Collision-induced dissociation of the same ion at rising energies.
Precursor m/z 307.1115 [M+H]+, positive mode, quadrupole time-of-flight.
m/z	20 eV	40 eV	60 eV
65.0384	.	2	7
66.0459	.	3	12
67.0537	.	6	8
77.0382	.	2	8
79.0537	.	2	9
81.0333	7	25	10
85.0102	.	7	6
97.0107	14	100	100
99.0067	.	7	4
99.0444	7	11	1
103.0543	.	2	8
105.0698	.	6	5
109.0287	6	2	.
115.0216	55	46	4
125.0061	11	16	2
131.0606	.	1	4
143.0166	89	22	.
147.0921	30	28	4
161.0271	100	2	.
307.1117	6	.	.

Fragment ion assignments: 147.0921 C9H11N2+; 115.0216 C5H7OS+; 97.0107 C5H5S+; 66.0459 C5H6+
Suggest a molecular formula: C15H18N2O3S
Structure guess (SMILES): CCc1ccc(-c2noc(CC3CCCS3(=O)=O)n2)cc1
